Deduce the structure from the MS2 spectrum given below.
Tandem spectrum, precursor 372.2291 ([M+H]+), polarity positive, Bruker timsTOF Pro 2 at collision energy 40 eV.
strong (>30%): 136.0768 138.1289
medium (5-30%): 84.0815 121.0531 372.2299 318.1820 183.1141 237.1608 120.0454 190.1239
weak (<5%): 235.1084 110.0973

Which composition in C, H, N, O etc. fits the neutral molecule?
C21H29N3O3
Which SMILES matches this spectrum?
COc1ccccc1N1CC(C(=O)NC2CCN(CC3CC3)CC2)CC1=O
